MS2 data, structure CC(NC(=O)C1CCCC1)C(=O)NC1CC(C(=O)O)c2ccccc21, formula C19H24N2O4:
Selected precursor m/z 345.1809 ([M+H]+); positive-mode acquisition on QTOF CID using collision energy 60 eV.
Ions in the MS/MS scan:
MZ  RelativeIntensity  Annotation
133.066  0.52  C9H9O+
117.070  0.17  C9H9+
115.055  1.00  C9H7+
105.070  0.18  C8H9+
103.055  0.04  C8H7+
97.065  0.02  C6H9O+
91.055  0.08  C7H7+
79.055  0.04  C6H7+
77.039  0.04  C6H5+
69.070  0.03  C5H9+
CCS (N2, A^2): 184.3
